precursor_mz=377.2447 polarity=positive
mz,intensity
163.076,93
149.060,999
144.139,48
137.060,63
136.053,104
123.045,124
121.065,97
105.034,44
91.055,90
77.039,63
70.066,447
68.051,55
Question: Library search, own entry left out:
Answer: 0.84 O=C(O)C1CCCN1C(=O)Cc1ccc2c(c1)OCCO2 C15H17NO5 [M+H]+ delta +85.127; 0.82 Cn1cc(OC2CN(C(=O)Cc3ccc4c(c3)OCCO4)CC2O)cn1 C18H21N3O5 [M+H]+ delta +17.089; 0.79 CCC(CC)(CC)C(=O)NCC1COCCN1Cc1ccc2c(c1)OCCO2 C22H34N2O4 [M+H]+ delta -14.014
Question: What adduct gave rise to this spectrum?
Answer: [M+H]+
Question: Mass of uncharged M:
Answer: 376.2362
Question: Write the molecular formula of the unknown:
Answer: C21H32N2O4
Question: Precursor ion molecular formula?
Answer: C21H33N2O4+
Question: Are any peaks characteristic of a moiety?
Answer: 77.039 = phenyl, 70.066 = pyrrolinium (proline/pyrrolidine immonium)
Question: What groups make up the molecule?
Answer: urea; benzene ring; pyrrolidine
Question: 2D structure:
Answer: CC(C)COC1CCN(C(=O)NCC(C)(C)c2ccc3c(c2)OCCO3)C1
Question: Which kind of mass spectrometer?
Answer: Bruker timsTOF Pro 2
Question: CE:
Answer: 60 eV
Question: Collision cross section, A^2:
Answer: 194.0
